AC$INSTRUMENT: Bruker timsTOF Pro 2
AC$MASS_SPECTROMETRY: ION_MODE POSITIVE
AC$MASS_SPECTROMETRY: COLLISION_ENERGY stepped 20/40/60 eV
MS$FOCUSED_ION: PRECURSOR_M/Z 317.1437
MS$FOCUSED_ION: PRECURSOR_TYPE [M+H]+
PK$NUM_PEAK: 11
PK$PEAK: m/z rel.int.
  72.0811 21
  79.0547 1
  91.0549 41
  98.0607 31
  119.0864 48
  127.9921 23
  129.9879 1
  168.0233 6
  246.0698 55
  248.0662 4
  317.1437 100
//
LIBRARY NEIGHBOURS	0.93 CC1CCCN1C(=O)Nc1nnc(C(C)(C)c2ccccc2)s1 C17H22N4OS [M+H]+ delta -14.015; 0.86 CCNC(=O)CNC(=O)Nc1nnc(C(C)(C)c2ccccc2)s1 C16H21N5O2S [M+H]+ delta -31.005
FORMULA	C16H20N4OS
SMILES	CC(C)(c1ccccc1)c1nnc(NC(=O)N2CCCC2)s1
